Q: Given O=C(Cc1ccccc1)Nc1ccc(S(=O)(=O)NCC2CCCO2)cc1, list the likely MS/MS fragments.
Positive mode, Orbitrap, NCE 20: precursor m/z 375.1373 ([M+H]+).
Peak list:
56.0495   6, 67.0542   6, 84.0807   100, 85.0648   4, 100.0757   2, 108.0443   3, 121.0648   6, 156.0112   3, 210.0916   6, 212.1071   14, 258.0592   2, 274.0534   36, 291.0801   4, 375.1373   8
